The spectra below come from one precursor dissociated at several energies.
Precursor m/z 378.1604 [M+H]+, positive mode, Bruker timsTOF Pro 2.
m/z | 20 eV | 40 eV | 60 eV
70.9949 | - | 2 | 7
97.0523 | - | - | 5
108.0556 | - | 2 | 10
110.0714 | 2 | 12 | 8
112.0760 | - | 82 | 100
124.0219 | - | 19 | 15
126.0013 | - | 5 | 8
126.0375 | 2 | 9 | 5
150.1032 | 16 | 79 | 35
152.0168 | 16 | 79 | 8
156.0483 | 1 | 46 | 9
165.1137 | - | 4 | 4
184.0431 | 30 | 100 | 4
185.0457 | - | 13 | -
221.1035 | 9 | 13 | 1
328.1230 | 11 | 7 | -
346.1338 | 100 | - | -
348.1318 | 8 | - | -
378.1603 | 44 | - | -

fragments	346.1338 C16H20N5O2S+; 328.1230 C16H18N5OS+; 221.1035 C10H13N4O2+; 184.0431 C8H10NO2S+; 156.0483 C7H10NOS+; 152.0168 C7H6NOS+; 150.1032 C8H12N3+; 124.0219 C6H6NS+
formula	C17H23N5O3S
smiles	COC(C)c1nc(C)c(C(=O)NC2CCCN(c3ccn(C)n3)C2=O)s1
name	2-(1-methoxyethyl)-4-methyl-N-[1-(1-methyl-1H-pyrazol-3-yl)-2-oxopiperidin-3-yl]-1,3-thiazole-5-carboxamide
